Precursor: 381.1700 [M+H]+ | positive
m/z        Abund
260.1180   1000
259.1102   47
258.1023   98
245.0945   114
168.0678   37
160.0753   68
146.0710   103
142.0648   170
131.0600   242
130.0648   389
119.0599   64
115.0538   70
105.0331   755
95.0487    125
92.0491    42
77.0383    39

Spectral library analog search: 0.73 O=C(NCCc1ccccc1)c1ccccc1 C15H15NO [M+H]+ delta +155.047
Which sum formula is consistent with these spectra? C24H20N4O
What's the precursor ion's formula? C24H21N4O+
Which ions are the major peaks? 260.1180 C17H14N3+; 130.0648 C9H8N+; 105.0331 C7H5O+
Signature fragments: 130.0648 = indolylmethyl (quinolinium); 105.0331 = benzoyl; 77.0383 = phenyl
Candidate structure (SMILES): [nH]1cc(CC(NC(=O)c2ccccc2)c2nc3ccccc3[nH]2)c2ccccc12
Instrument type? Orbitrap ID-X
CE: NCE 60%
